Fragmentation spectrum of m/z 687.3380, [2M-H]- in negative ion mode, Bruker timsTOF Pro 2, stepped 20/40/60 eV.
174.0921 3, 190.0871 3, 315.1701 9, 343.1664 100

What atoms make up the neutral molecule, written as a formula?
C19H24N2O4
Which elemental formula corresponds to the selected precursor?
C38H47N4O8-
Assign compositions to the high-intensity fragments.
343.1664 C19H23N2O4-, 315.1701 C18H23N2O3-
Report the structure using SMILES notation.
CC(C)(C)c1cccc(NC(=O)c2coc(C3CCOCC3)n2)c1O
